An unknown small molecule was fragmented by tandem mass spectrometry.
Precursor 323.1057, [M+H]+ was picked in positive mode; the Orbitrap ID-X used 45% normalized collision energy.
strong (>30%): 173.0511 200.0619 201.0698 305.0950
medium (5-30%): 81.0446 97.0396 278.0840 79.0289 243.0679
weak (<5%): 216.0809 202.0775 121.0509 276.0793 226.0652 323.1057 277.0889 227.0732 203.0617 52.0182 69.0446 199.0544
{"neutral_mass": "322.0978", "precursor_ion": "C16H12FN6O+", "fragments": "305.0950 C16H10FN6+, 243.0679 C12H8FN4O+, 200.0619 C11H7FN3+, 81.0446 C4H5N2+, 79.0289 C4H3N2+", "neutral_losses": "H2O (water) to 305.0950", "formula": "C16H11FN6O", "rdbe": "14", "class": "Organoheterocyclic compounds > Diazanaphthalenes > Benzodiazines", "groups": "amide; aniline nitrogen; benzene ring; aryl fluoride", "smiles": "O=C(NNc1nc2cc(F)ccc2n2cccc12)c1cnccn1"}
